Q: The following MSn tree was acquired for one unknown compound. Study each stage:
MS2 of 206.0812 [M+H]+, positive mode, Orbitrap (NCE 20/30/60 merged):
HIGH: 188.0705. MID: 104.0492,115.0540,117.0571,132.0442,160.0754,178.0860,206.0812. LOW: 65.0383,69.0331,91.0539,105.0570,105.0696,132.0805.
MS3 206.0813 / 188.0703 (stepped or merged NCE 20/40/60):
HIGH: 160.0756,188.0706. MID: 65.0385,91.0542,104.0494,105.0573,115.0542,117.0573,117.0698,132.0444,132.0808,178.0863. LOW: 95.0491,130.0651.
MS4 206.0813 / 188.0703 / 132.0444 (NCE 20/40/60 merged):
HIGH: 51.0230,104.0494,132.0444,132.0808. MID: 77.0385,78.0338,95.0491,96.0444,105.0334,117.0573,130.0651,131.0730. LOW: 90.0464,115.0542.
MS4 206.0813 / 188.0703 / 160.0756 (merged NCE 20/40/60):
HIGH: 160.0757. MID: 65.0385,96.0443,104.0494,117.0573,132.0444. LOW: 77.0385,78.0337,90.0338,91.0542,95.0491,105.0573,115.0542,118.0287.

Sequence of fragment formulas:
C11H12NO3+, minus H2O gives C11H10NO2+, minus C3H4O gives C8H6NO+
C11H12NO3+, minus H2O gives C11H10NO2+, minus CO gives C10H10NO+
{"formula": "C11H11NO3", "smiles": "O=C(O)c1cccc(N2CCCC2=O)c1"}
